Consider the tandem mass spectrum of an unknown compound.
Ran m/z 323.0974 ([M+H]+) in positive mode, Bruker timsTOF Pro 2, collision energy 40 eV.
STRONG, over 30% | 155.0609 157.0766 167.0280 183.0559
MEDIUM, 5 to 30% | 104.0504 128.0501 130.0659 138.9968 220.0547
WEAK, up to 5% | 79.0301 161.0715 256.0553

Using [M+H]+, the arithmetic 323.0974 - 1.0073 gives 322.0901 Da for M.
Note: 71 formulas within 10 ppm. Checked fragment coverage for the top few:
C14H15FN4O2S +0.5 ppm, 100%
C15H19N2O2PS -1.1 ppm, 100%
C17H14N4OS +4.0 ppm, 100%
Parsimony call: C17H14N4OS (+4.0 ppm, RDBE 13) beats C14H15FN4O2S, which covers the fragments equally but needs more heteroatom kinds.
Observed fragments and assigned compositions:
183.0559 C11H7N2O+, loss of C6H8N2S
167.0280 C7H7N2OS+, loss of C10H8N2
157.0766 C10H9N2+, loss of C7H6N2OS
155.0609 C10H7N2+, loss of C7H8N2OS
138.9968 C5H3N2OS+, loss of C12H12N2
79.0301 C4H3N2+, loss of C13H12N2OS
Proposed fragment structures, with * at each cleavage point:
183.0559 *C(=O)c1cnc(-c2ccccc2)nc1
167.0280 *C(=O)Nc1nc(C2CC2)cs1
157.0766 *c1cnc(-c2ccccc2)nc1
155.0609 *c1cnc(-c2ccccc2)nc1
Identified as O=C(Nc1nc(C2CC2)cs1)c1cnc(-c2ccccc2)nc1 (molecular formula C17H14N4OS).
